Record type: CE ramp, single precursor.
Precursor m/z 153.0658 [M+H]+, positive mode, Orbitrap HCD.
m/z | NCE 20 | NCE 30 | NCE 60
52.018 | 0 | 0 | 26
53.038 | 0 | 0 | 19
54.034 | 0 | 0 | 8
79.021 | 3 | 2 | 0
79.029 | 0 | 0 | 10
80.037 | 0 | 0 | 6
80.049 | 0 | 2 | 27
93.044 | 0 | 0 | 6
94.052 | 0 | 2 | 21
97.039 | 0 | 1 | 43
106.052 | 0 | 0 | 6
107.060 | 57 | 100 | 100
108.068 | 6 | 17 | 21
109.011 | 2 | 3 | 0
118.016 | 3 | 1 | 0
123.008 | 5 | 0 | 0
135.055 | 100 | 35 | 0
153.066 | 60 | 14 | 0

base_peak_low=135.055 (C7H7N2O+); base_peak_high=107.060 (C6H7N2+)
1. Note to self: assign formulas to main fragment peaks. 135.055 C7H7N2O+, 108.068 C6H8N2+, 107.060 C6H7N2+, 94.052 C5H6N2+, 79.029 C4H3N2+
2. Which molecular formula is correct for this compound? C7H8N2O2
3. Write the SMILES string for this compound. O=C(O)CCc1cnccn1
4. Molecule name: 3-(Pyrazin-2-yl)propanoic acid
